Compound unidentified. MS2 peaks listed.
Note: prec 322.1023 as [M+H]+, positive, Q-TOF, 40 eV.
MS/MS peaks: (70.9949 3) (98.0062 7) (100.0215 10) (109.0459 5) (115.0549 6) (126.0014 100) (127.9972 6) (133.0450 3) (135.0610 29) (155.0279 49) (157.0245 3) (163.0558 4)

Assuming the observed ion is [M+H]+, M is 322.1023 - 1.0073 = 321.0950 Da.
Elemental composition C15H16FN3O2S (+0.9 ppm, RDBE 9), picked from 61 formulas within 10 ppm.
Taking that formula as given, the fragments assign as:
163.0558 C10H8FO+, loss of C5H9N3OS
155.0279 C6H7N2OS+, loss of C9H10FNO
135.0610 C9H8F+, loss of C6H9N3O2S
109.0459 C7H6F+, loss of C8H11N3O2S; fluorobenzyl
100.0215 C4H6NS+, loss of C11H11FN2O2
98.0062 C4H4NS+, loss of C11H13FN2O2
Correct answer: C(=O)(NCC(Cc1ccc(F)cc1)C(N)=O)c1scnc1C with formula C15H16FN3O2S
